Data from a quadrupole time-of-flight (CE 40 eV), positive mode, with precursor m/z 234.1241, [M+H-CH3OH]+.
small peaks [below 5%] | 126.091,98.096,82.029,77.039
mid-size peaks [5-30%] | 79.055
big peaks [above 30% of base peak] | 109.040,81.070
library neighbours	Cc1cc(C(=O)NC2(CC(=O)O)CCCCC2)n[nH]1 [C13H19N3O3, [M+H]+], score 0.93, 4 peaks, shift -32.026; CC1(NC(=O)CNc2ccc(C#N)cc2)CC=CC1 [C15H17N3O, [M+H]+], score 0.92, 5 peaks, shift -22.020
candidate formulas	C13H19N3O3 (+1.5 ppm), C8H20ClN7O (+4.7 ppm), C7H20N7O2P (+5.4 ppm), C12H24ClNO3 (-5.4 ppm); 10 CHNOPSFCl formulas within 10 ppm
formula	C13H19N3O3
fragments	109.040 C5H5N2O+; 81.070 C6H9+; 79.055 C6H7+; 77.039 C6H5+
smiles	COC(=O)C1CCCCC1NC(=O)c1cn[nH]c1C
